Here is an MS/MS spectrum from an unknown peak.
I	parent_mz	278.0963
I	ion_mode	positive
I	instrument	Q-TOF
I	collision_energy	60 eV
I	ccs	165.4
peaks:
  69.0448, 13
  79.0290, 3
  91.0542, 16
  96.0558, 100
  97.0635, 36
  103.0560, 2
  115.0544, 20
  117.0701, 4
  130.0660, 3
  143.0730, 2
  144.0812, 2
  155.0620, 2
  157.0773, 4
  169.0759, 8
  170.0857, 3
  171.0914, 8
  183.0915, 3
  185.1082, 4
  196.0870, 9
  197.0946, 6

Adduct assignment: [M+H]+. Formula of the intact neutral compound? C13H15N3O2S. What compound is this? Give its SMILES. C1CCc2cc(S(=O)(=O)Nc3ccn(C)n3)ccc21.
